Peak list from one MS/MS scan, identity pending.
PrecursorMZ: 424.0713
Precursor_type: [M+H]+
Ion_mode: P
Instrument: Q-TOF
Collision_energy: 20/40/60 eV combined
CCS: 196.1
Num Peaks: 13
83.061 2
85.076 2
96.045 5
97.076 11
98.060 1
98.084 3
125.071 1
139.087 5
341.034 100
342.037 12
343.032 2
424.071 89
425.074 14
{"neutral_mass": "423.0631", "precursor_ion": "C16H18ClF3N3O3S+", "fragments": "341.034 C12H13ClF3N2O2S+, 139.087 C7H11N2O+, 97.076 C5H9N2+", "formula": "C16H17ClF3N3O3S", "rdbe": "8", "groups": "tertiary amine, sulfonamide, benzene ring, piperazine, trifluoromethyl, aryl chloride", "smiles": "Cc1cc(CN2CCN(S(=O)(=O)c3ccc(Cl)c(C(F)(F)F)c3)CC2)on1"}
